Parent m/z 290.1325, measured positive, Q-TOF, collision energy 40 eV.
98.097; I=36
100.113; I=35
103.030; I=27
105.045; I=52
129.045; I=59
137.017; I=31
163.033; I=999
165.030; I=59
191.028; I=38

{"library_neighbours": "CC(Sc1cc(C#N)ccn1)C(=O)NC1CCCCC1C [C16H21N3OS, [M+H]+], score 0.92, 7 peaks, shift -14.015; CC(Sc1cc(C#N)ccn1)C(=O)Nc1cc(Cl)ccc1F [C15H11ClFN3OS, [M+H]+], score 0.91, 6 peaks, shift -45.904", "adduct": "[M+H]+", "candidate_formulas": "C7H21ClFN7S (+0.2 ppm), C9H18F3N3O4 (+1.0 ppm), C15H19N3OS (+1.2 ppm), C9H22Cl2FN5 (+5.5 ppm); 26 CHNOPSFCl formulas within 10 ppm", "formula": "C15H19N3OS", "smiles": "CC(Sc1cc(C#N)ccn1)C(=O)N1CCCCCC1"}
